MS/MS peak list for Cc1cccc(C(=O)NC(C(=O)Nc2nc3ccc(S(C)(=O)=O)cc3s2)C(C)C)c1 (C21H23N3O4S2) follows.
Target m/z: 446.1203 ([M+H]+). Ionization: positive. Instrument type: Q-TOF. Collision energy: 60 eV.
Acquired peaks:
tall (>30%): 119.0496 [C8H7O+]. medium (5-30%): 91.0544 [C7H7+],150.0251 [C7H6N2S+],229.0104.
